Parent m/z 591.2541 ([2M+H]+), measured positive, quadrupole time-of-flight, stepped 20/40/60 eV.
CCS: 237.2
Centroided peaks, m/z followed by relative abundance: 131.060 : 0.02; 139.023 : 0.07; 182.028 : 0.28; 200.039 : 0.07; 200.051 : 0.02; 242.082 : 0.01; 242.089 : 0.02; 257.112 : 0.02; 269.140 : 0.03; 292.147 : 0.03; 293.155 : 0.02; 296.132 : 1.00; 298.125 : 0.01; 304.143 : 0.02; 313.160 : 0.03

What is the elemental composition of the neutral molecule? C15H21NO3S. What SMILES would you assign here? C=CC(C)NC(=O)Cc1ccc(S(=O)(=O)C(C)C)cc1. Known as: N-(but-3-en-2-yl)-2-[4-(propane-2-sulfonyl)phenyl]acetamide.
